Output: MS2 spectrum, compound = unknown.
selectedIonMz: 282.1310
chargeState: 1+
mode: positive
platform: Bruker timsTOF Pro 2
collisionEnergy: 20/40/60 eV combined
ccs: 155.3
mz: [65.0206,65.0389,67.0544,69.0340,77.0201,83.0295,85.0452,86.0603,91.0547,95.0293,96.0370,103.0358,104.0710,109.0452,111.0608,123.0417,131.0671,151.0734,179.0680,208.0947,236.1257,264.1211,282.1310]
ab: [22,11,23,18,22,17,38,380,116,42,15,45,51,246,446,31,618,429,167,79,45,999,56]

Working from [M+H]+: M = 282.1310 - 1.0073 = 281.1237 Da.
Tolerance 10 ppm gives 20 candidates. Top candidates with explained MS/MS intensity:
C12H18F3NO3 -0.5 ppm, 89%
C15H17F2NO2 +3.5 ppm, 81%
C8H14F3N7O +9.0 ppm, 64%
m/z 123.0417 -> C5H6F3+ (from C12H18F3NO3); no match within C15H17F2NO2.
C12H18F3NO3 is favoured by the fragmentation data (-0.5 ppm; RDBE 3).
The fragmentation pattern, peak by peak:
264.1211 C12H17F3NO2+, loss of water (H2O)
208.0947 C9H13F3NO+, loss of C3H6O2 (methyl acetate or propionic acid)
179.0680 C8H10F3O+, loss of C4H9NO2
151.0734 C7H10F3+, loss of C5H9NO3
131.0671 C7H9F2+, loss of C5H10FNO3
111.0608 C7H8F+, loss of C5H11F2NO3
109.0452 C7H6F+, loss of C5H13F2NO3
91.0547 C7H7+, loss of C5H12F3NO3
86.0603 C4H8NO+, loss of C8H11F3O2
Fragment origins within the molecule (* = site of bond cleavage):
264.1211 *C(=O)C(C)CNC(=O)C1CCCCC1C(F)(F)F
208.0947 *CNC(=O)C1CCCCC1C(F)(F)F
179.0680 *C(=O)C1CCCCC1C(F)(F)F
151.0734 *C1CCCCC1C(F)(F)F
Best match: CC(CNC(=O)C1CCCCC1C(F)(F)F)C(=O)O [C12H18F3NO3]
